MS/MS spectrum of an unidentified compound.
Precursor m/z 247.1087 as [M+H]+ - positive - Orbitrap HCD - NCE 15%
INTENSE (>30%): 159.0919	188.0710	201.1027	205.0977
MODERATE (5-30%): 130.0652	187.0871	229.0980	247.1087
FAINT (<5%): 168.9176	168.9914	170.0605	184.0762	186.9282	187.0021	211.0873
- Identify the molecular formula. C13H14N2O3
- Write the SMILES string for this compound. CC(=O)NC(Cc1c[nH]c2ccccc12)C(=O)O
- Annotated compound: N-Acetyl-L-tryptophan
